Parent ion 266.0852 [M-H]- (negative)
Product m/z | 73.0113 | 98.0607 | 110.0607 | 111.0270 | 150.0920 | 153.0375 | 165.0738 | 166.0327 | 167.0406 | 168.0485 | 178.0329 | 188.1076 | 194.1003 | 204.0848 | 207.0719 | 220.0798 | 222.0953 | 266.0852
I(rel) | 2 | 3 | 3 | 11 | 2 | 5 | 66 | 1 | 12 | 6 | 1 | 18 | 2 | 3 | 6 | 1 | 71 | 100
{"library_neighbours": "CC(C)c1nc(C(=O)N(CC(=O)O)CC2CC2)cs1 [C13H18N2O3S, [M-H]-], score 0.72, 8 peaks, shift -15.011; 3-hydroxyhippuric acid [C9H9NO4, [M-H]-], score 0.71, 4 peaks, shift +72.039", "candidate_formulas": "C8H18ClN5OS (+1.6 ppm), C13H17NO3S (-1.6 ppm), C14H10FN5 (+1.7 ppm), C7H18N5O2PS (+2.2 ppm); 7 CHNOPSFCl formulas within 5 ppm", "formula": "C13H17NO3S", "smiles": "Cc1cc(C(=O)N(CC(=O)O)CC2CC2)c(C)s1", "name": "2-[N-(cyclopropylmethyl)-1-(2,5-dimethylthiophen-3-yl)formamido]acetic acid", "instrument": "Orbitrap ID-X", "collision_energy": "20% (normalized)"}
